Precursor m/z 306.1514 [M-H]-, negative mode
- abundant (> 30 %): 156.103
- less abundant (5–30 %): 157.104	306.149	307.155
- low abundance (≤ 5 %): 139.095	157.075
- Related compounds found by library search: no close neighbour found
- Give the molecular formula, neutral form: C17H22FNO3
- What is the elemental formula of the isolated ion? C17H21FNO3-
- Annotated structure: O=C(O)CCC1CCCCN1C(=O)CCc1ccc(F)cc1
- What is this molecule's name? 3-{1-[3-(4-fluorophenyl)propanoyl]piperidin-2-yl}propanoic acid
- Instrument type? Bruker timsTOF Pro 2
- Energy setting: 20/40/60 eV combined
- CCS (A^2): 183.6
